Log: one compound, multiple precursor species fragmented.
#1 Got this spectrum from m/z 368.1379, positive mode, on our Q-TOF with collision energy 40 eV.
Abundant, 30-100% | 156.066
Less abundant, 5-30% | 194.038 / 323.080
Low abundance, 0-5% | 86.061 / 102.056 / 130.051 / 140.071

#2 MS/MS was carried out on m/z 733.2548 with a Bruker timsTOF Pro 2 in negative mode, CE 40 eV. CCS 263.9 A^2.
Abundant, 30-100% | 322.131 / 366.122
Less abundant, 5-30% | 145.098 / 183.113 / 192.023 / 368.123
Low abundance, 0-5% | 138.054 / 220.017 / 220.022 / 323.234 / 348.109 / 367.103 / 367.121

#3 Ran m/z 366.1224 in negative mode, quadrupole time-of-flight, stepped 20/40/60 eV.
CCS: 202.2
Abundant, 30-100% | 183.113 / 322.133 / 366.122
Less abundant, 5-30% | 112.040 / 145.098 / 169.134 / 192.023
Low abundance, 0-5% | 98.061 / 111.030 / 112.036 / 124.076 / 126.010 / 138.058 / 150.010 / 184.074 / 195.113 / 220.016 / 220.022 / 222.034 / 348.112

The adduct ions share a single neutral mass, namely 367.1306 from 368.1379 as [M+H]+; 367.1310 from 733.2548 as [2M-H]-; 367.1297 from 366.1224 as [M-H]-.
{"formula": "C17H22ClN3O4", "fragments": "from the [M-H]- precursor, 322.133 C16H21ClN3O2-; 192.023 C10H7ClNO-; 183.113 C9H15N2O2-; 169.134 C9H17N2O-; 145.098 C6H13N2O2-", "smiles": "CN(C)CCN(CC(=O)O)C(=O)C1CC(=O)N(c2ccccc2Cl)C1"}
